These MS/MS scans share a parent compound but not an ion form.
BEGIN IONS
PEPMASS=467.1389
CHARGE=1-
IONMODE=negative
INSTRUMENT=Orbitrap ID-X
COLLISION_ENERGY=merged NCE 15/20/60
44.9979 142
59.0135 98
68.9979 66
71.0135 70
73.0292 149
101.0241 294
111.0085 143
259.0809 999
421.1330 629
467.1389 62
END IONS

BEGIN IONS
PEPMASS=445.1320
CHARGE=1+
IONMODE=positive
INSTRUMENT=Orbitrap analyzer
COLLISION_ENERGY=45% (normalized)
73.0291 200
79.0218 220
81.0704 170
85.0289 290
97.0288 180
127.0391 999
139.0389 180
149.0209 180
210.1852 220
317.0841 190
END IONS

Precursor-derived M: 422.1407 from 467.1389 as [M+HCOO]-; 422.1428 from 445.1320 as [M+Na]+.
MolecularFormula: C17H26O12
Determine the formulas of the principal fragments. from the [M+Na]+ precursor, 317.0841 C11H18NaO9+; 127.0391 C6H7O3+; 97.0288 C5H5O2+; 85.0289 C4H5O2+; 73.0291 C3H5O2+
What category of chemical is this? Terpene glycosides
What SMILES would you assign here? C12C(C(=O)OC)=COC(OC3OC(CO)C(O)C(O)C3O)C1C(C)(O)C(O)C2O
